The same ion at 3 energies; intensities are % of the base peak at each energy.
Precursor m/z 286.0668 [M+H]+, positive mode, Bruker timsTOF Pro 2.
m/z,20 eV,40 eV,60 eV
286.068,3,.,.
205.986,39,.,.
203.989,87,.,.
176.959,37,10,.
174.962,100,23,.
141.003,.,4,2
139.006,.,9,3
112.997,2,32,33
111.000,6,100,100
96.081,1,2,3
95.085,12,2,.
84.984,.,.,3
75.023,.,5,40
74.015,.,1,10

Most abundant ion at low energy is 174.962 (C6H4ClO2S+); at high energy it is 111.000 (C6H4Cl+).
- Which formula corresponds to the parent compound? C13H16ClNO2S
- Annotation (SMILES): CC1=C(C)CN(S(=O)(=O)c2ccc(Cl)cc2)CC1
